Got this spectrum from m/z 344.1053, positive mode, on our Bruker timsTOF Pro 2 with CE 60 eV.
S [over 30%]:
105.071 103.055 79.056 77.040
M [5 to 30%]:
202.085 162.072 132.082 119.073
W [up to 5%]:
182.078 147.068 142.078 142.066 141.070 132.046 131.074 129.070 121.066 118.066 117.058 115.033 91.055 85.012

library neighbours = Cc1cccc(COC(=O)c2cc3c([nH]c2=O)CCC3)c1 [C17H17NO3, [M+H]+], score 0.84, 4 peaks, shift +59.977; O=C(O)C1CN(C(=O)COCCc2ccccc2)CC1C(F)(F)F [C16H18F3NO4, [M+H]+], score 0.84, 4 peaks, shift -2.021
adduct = [M+H]+
candidate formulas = C15H16F3N3OS (+4.1 ppm), C12H12F3N7O2 (-7.1 ppm), C9H19Cl2F4N5 (+7.8 ppm); 80 CHNOPSFCl formulas within 10 ppm
formula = C15H16F3N3OS
fragments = 202.085 C10H11F3N+, 119.073 C8H9N+
groups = amide, benzene ring, trifluoromethyl
smiles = CCc1nnsc1C(=O)N(CC(F)(F)F)c1cccc(C)c1C
name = N-(2,3-dimethylphenyl)-4-ethyl-N-(2,2,2-trifluoroethyl)-1,2,3-thiadiazole-5-carboxamide
